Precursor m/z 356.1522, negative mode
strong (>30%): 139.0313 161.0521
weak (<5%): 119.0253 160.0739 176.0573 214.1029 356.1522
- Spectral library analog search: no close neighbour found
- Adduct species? [M-H]-
- Molecular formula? C18H20FN5O2
- Sum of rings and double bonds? 11
- What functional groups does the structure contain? amide, lactam, pyridine, pyrazole, aryl fluoride
- Write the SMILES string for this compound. C1CC(NC(=O)c2ccc(F)cn2)C(c2ccnn2C)N(C2CC2)C1=O
- Instrument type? Bruker timsTOF Pro 2
- Energy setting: 40 eV
- CCS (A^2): 183.8
